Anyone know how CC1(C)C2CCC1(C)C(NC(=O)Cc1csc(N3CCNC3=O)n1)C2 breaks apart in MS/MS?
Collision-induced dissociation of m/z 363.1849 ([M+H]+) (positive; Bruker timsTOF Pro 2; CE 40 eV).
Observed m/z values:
79.055 = 8, 81.071 = 77, 95.086 = 23, 137.133 = 27, 182.039 = 100, 210.034 = 20, 227.060 = 37, 363.186 = 6
